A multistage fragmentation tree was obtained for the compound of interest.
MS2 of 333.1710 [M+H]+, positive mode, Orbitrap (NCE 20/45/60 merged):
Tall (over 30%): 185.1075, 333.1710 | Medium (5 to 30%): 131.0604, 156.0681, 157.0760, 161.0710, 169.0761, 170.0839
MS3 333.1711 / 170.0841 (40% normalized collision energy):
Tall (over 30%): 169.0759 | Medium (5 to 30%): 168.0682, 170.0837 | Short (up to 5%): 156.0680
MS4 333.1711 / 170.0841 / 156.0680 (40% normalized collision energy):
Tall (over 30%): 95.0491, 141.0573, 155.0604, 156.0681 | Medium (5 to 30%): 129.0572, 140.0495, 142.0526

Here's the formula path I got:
C20H21N4O+, minus C9H11N2O gives C11H10N2+, minus CH2 gives C10H8N2+
- Which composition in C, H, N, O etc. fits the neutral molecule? C20H20N4O
- What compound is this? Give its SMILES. Cc1ccc2oc(N3CCC(c4nc5ccccc5[nH]4)CC3)nc2c1
